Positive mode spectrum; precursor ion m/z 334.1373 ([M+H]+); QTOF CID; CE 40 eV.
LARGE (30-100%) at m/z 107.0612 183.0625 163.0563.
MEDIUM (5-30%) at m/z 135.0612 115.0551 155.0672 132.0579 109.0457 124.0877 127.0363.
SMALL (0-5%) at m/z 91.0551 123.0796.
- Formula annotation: C17H17F2N3O2
- Functional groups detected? amide, benzene ring
- Identify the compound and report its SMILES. C(F)(F)C1Oc2ccccc2CC1C(=O)NC(C)c1cnccn1
